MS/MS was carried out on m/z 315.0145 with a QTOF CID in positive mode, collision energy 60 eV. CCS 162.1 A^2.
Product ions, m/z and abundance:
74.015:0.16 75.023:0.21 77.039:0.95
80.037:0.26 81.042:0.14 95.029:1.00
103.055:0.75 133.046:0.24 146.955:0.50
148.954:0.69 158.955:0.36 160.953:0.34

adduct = [M+H]+
formula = C12H12BrFN2O2
smiles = OC(COc1ccc(F)cc1)Cn1cc(Br)cn1
